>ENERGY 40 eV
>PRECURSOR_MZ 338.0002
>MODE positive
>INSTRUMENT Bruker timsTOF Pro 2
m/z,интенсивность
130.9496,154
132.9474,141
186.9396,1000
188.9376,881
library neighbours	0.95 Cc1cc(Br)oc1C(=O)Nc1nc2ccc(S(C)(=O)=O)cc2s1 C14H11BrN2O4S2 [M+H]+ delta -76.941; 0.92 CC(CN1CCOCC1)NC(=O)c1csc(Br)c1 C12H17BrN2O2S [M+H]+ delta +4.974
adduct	[M+H-NH3]+
formula	C12H14BrF3N2O2
fragments	186.9396 C6H4BrO2+; 130.9496 C4H4Br+
smiles	Cc1cc(Br)oc1C(=O)N1CC(N)CCC1C(F)(F)F
